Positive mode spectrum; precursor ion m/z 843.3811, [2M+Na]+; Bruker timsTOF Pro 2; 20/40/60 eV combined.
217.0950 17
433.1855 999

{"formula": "C22H26N4O4", "precursor_ion": "C44H52N8NaO8+", "smiles": "Cc1ccc(NC(=O)C2CC2)cc1NC(=O)NC1CCN(C(=O)c2ccoc2)CC1"}
